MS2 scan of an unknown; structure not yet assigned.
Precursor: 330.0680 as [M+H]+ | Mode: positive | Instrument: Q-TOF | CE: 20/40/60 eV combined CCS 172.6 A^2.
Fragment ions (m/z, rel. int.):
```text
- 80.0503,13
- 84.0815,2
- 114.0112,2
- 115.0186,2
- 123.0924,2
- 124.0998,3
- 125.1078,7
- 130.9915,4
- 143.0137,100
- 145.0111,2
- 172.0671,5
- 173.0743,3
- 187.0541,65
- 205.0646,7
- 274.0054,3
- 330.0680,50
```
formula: C13H16ClN3O3S
smiles: CC(C)Cn1cnc(S(=O)(=O)Nc2cc(O)ccc2Cl)c1
